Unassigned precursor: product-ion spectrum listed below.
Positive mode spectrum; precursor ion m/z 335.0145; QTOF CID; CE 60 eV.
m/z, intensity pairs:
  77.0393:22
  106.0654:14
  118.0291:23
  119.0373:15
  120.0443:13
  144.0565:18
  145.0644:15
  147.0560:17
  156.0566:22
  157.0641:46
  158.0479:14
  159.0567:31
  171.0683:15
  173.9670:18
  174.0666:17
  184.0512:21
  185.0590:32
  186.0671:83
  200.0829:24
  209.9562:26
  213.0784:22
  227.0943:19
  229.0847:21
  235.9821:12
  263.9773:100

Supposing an [M+H]+ ion, M works out to 335.0145 - 1.0073 = 334.0072 Da.
Elemental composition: C13H11BrN4O2, +2.1 ppm, RDBE 10.
Product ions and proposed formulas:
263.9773 C10H7BrN3O+, loss of C3H5NO
213.0784 C11H9N4O+, loss of C2H3BrO
186.0671 C10H8N3O+, loss of C3H4BrNO
159.0567 C9H7N2O+, loss of C4H5BrN2O
156.0566 C9H6N3+, loss of C4H6BrNO2
118.0291 C7H4NO+, loss of C6H8BrN3O
77.0393 C6H5+, loss of C7H7BrN4O2; phenyl
Fragment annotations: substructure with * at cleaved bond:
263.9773 *Oc1ccc(Nc2ncncc2Br)cc1*
Solution: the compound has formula C13H11BrN4O2 and SMILES CC1Oc2ccc(Nc3ncncc3Br)cc2NC1=O.
